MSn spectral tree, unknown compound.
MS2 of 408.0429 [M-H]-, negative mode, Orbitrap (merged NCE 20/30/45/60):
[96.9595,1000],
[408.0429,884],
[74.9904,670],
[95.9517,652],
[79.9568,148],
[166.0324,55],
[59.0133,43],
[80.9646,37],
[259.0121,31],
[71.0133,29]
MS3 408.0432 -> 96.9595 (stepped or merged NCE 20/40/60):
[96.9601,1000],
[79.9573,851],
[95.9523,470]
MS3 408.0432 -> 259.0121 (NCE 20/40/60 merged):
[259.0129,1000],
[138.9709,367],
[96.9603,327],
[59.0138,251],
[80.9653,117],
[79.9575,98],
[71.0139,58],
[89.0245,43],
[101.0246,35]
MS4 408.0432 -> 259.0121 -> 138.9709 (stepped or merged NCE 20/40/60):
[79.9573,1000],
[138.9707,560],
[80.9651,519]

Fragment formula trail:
C14H18NO9S2- -(C14H17NO5S)-> HO4S-
FORMULA: C14H19NO9S2
SMILES: O=S(=O)(O)ON=C(Cc1ccccc1)SC1OC(CO)C(O)C(O)C1O
NAME: Glucotropaeolin
MAIN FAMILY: Brassicaceae
